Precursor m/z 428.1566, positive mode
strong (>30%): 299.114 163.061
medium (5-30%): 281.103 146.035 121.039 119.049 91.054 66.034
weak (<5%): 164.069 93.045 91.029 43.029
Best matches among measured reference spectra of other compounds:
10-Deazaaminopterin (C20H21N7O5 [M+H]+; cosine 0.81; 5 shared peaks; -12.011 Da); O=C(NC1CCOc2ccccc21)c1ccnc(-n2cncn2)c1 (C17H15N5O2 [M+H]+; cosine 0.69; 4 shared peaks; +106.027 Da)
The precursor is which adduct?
[M+H]+
Which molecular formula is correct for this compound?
C20H21N5O6
Annotated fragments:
281.103 C15H13N4O2+, 163.061 C7H7N4O+, 146.035 C7H4N3O+
Neutral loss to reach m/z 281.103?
C5H9NO4
Do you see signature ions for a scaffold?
91.054 = benzyl/tropylium
What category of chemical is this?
Amino acids, peptides, and analogues
Which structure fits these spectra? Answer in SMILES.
Nc1nc(=O)c2c(CCc3ccc(C(=O)NC(CCC(=O)O)C(=O)O)cc3)c[nH]c2[nH]1
Structure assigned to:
(2S)-2-[[4-[2-(4-hydroxy-2-imino-1,7-dihydropyrrolo[2,3-d]pyrimidin-5-yl)ethyl]benzoyl]amino]pentanedioic acid
Instrument:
Orbitrap ID-X, MSn scans merged into one pseudo-MS2
Which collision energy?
NCE 20/30/40/60 merged
